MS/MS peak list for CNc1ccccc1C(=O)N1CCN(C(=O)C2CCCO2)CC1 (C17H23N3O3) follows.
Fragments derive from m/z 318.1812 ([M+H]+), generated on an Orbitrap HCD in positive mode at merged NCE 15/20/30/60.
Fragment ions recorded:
strong: 134.060 [C8H8NO+]	318.181 [C17H24N3O3+]. medium: 79.054 [C6H7+]	91.054 [C7H7+]	106.065 [C7H8N+]	116.049 [C8H6N+]	185.128 [C9H17N2O2+]. weak: 95.049 [C6H7O+].
